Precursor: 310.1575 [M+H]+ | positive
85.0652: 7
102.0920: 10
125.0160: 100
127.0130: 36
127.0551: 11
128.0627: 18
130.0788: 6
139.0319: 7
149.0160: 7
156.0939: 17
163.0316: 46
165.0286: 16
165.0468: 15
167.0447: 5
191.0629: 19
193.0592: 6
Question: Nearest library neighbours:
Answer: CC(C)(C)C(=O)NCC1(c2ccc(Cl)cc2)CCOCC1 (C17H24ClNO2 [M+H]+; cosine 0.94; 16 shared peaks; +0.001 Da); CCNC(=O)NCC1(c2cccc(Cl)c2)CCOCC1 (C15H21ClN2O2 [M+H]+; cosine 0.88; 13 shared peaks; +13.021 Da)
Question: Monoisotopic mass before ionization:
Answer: 309.1496
Question: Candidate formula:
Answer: C17H24ClNO2
Question: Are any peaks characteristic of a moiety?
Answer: 125.0160 = chlorobenzyl
Question: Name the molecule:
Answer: N-{[4-(4-chlorophenyl)oxan-4-yl]methyl}-3-methylbutanamide
Question: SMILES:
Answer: CC(C)CC(=O)NCC1(c2ccc(Cl)cc2)CCOCC1
Question: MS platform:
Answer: Bruker timsTOF Pro 2
Question: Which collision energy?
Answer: 40 eV
Question: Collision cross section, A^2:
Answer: 175.3
